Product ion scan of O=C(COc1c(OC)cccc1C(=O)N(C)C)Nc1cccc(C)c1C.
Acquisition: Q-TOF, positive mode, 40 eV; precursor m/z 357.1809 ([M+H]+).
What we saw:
mz,intensity
134.0972,100
137.0607,4
147.0688,5
151.0396,69
160.0763,9
162.0917,7
208.0969,3
284.1286,8
CCS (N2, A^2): 183.0
